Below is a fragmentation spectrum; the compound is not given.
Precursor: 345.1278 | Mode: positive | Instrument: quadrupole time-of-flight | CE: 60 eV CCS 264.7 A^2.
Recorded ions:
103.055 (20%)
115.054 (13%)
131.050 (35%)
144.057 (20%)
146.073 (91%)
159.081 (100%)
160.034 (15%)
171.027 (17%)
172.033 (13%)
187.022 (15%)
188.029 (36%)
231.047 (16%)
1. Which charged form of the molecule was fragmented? [M+H]+
2. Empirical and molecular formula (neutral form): C18H20N2O3S
3. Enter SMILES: CNC(=O)C1CN(C(=O)c2cc(-c3ccc(OC)cc3)c(C)s2)C1
4. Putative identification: 1-[4-(4-methoxyphenyl)-5-methylthiophene-2-carbonyl]-N-methylazetidine-3-carboxamide
